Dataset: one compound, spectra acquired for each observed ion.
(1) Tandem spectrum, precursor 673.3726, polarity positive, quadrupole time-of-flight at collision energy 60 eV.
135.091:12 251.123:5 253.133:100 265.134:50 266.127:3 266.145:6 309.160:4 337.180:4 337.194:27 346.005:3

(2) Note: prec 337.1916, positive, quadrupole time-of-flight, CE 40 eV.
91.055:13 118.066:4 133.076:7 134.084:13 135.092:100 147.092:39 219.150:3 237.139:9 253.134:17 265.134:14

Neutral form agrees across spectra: 336.1827 from 673.3726 as [2M+H]+, 336.1843 from 337.1916 as [M+H]+.
FORMULA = C21H24N2O2
FRAGMENTS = from the [2M+H]+ precursor, 309.160 C19H21N2O2+, 265.134 C17H17N2O+, 253.133 C16H17N2O+, 135.091 C8H11N2+
SMILES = O=C(Cc1ccccc1)N1CCc2ccc(NC3CCOCC3)cc21
